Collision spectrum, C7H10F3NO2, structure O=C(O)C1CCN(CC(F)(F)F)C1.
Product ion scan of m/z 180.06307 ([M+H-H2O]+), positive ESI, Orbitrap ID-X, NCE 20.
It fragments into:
- Dominant: 150.05234 [C6H7F3N+] / 180.06311 [C7H9F3NO+] / 152.06805 [C6H9F3N+] / 162.05241 [C7H7F3N+]
- Intermediate: 118.00146 / 110.02066 [C3H3F3N+] / 117.00287
